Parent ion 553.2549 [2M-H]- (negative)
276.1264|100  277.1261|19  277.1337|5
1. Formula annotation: C15H19NO4
2. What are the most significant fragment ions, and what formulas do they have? 276.1264 C15H18NO4-
3. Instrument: Bruker timsTOF Pro 2
4. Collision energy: 20 eV
5. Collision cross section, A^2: 229.3
